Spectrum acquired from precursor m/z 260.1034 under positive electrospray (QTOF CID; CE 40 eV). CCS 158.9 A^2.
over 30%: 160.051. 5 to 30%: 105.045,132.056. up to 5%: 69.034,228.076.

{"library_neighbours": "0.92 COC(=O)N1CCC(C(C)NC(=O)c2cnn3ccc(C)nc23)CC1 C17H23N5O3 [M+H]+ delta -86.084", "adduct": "[M+H]+", "candidate_formulas": "C13H13N3O3 (+1.7 ppm), C11H18NO4P (-4.7 ppm), C8H19FNO5P (-9.1 ppm); 21 CHNOPSFCl formulas within 10 ppm", "formula": "C13H13N3O3", "neutral_losses": "CH4O (methanol) to 228.076", "smiles": "COC(=O)c1cccc2[nH]c(NC(=O)C3CC3)nc12"}
